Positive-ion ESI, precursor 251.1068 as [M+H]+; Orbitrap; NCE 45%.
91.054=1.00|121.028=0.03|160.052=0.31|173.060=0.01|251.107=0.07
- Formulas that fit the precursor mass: C17H14O2 (+0.6 ppm), C9H15F5O2 (+1.2 ppm), C7H12F2N6O2 (+2.2 ppm), C12H17F3S (-3.1 ppm), C14H15FO3 (-4.0 ppm); 11 CHNOPSFCl formulas within 5 ppm
- From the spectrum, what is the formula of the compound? C17H14O2
- Assign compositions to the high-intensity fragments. 160.052 C10H8O2+; 91.054 C7H7+
- Neutral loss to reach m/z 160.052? C7H7
- Characteristic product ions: 91.054 = benzyl/tropylium
- RDB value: 11
- Assign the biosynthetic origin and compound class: Polyketides; Chromanes
- In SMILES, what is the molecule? O=c1cc(CCc2ccccc2)oc2ccccc12
- Can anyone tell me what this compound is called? 2-(2-Phenylethyl)chromone
